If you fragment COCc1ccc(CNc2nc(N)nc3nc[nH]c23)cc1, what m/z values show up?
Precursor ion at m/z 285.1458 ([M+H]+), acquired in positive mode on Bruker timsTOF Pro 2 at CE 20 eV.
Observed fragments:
91.055 2
105.070 7
135.081 100
151.073 36
285.146 64
Collision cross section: 169.9
